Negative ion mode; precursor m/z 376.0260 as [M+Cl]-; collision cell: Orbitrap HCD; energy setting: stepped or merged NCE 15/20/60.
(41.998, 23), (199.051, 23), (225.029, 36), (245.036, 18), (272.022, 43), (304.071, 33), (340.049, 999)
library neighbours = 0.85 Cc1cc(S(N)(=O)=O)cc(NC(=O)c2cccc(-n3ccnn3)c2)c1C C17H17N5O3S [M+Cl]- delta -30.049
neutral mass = 341.0567
formula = C17H12ClN3O3
precursor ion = C17H12Cl2N3O3-
fragments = 340.049 C17H11ClN3O3-; 304.071 C17H10N3O3-; 272.022 C13H7ClN3O2-
smiles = O=C(Nc1ccc(NC(=O)c2ccco2)c(Cl)c1)c1cccnc1
name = N-[3-chloro-4-(2-furoylamino)phenyl]nicotinamide
